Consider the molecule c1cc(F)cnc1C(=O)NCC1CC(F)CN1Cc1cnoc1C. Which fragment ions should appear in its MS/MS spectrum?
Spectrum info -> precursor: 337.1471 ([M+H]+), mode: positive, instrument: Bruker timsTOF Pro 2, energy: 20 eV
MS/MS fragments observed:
tall (> 30 %): [224.100 242.111 337.148]
medium (5–30 %): [96.045 225.087]
short (≤ 5 %): [102.072 222.104 254.111]
CCS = 175.0
